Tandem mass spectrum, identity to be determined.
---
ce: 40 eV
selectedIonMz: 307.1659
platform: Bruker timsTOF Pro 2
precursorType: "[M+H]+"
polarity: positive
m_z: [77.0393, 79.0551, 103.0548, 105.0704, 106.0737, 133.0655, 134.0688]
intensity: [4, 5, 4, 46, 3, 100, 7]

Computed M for [M+H]+: 307.1659 - 1.0073 = 306.1586
Neutral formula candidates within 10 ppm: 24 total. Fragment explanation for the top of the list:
C16H22N2O4 +2.2 ppm, 100%
C17H18N6 -2.2 ppm, 94%
C14H19FN6O -5.9 ppm, 96%
C16H23ClN4 -8.2 ppm, 94%
Highest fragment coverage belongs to C16H22N2O4, which deviates by +2.2 ppm and has RDBE 7.
Explained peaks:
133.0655 C9H9O+, loss of C7H14N2O3
105.0704 C8H9+, loss of C8H14N2O4
103.0548 C8H7+, loss of C8H16N2O4
77.0393 C6H5+, loss of C10H18N2O4; phenyl
Conclusion: 2-{[(4R)-1-(3,4-dimethylbenzoyl)-4-hydroxypyrrolidin-3-yl](methyl)amino}acetic acid, C16H22N2O4, Cc1ccc(C(=O)N2CC(O)C(N(C)CC(=O)O)C2)cc1C.
